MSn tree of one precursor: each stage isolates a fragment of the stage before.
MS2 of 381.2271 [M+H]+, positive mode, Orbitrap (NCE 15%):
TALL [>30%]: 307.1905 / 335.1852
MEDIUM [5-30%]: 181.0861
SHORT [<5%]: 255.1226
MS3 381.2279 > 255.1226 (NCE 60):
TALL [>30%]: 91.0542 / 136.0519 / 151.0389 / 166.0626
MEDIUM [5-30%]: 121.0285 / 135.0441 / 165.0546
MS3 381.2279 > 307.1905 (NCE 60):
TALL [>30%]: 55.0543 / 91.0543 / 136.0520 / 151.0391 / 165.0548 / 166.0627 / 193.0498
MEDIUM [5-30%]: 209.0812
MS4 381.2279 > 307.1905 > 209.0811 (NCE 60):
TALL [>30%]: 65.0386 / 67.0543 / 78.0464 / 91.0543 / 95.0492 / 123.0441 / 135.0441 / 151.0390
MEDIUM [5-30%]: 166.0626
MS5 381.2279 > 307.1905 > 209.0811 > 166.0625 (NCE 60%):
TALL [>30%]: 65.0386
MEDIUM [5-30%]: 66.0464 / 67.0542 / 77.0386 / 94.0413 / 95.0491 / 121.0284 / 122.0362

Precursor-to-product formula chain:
C21H33O6+ -(C8H14O)-> C13H19O5+
C21H33O6+ -(C3H6O2)-> C18H27O4+ -(C7H14)-> C11H13O4+ -(C2H3O)-> C9H10O3+
{"formula": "C21H32O6", "smiles": "CCCCCCCC(=O)c1cc(OC)c(OC)c(OC)c1CC(=O)OCC"}
